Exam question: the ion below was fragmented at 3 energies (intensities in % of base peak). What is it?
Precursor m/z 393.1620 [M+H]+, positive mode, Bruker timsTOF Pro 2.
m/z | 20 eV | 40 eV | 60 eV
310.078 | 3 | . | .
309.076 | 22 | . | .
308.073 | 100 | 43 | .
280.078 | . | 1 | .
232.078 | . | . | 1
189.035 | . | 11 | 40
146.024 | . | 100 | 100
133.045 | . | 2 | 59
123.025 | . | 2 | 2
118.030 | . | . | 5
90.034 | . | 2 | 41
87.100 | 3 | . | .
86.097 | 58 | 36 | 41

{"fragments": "308.073 C18H11FNO3+, 189.035 C11H6FO2+, 133.045 C9H6F+, 90.034 C6H4N+, 86.097 C5H12N+", "formula": "C23H21FN2O3", "name": "5-(2-fluorophenyl)-N-[2-(piperidine-1-carbonyl)phenyl]furan-2-carboxamide", "smiles": "O=C(Nc1ccccc1C(=O)N1CCCCC1)c1ccc(-c2ccccc2F)o1"}
